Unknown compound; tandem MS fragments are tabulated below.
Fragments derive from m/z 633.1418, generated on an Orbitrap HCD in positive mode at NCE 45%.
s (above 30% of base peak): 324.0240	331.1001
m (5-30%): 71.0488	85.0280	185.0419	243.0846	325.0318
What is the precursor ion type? [M+Na]+. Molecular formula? C27H30O16. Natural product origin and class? Shikimates and Phenylpropanoids / Flavonoids. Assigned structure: CC1OC(OCC2OC(Oc3c(-c4ccc(O)c(O)c4)oc4cc(O)cc(O)c4c3=O)C(O)C(O)C2O)C(O)C(O)C1O. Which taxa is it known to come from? Hypericum perforatum, Styphnolobium japonicum and 668 more.
